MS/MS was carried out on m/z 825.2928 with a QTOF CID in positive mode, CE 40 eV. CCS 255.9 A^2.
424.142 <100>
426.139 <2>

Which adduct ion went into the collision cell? [2M+Na]+. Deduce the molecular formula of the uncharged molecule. C19H23N5O3S.
